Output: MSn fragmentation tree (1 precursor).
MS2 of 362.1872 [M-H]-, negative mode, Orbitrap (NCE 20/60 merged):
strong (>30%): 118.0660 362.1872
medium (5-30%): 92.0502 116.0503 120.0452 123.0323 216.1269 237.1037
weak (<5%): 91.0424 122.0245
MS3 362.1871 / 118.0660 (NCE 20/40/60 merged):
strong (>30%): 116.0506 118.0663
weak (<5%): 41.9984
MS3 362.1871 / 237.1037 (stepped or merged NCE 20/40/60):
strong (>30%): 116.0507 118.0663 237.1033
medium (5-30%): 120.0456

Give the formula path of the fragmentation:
C22H24N3O2-, minus C14H16N2O2 gives C8H8N-
C22H24N3O2-, minus C7H11NO gives C15H13N2O-
FORMULA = C22H25N3O2
SMILES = O=C(CCC1CCNC1)Nc1ccc(C(=O)N2CCc3ccccc32)cc1
